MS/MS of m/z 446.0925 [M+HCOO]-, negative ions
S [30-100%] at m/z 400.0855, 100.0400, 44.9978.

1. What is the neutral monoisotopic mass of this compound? 401.0942
2. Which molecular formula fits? C20H17ClFN3O3
3. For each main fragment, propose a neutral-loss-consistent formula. 400.0855 C20H16ClFN3O3-; 100.0400 C4H6NO2-
4. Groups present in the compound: amide, alcohol, benzene ring, aryl fluoride, aryl chloride
5. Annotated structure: CC(CO)NC(=O)c1cc(-c2ccc(Cl)cc2)nn(-c2cccc(F)c2)c1=O
6. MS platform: Orbitrap ID-X, MSn scans merged into one pseudo-MS2
7. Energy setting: stepped or merged NCE 15/20/40/60
